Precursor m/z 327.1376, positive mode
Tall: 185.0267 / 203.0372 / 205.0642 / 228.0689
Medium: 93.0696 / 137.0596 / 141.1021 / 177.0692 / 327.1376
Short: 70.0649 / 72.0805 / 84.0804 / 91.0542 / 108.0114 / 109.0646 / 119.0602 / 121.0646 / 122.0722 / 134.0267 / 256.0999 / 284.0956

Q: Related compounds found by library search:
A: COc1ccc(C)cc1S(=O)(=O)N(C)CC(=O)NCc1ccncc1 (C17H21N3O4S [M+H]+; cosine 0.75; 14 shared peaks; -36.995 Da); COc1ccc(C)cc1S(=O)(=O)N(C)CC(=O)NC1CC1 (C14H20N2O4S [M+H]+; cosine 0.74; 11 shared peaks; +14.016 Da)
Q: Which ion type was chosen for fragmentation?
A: [M+H]+
Q: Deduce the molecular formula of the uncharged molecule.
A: C15H22N2O4S
Q: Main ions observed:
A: 228.0689 C10H14NO3S+; 205.0642 C7H13N2O3S+; 185.0267 C8H9O3S+
Q: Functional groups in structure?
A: amide; methoxy; sulfonamide; benzene ring; pyrrolidine
Q: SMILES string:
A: COc1ccc(C)cc1S(=O)(=O)N(C)CC(=O)N1CCCC1
Q: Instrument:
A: Orbitrap ID-X
Q: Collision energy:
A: NCE 30%
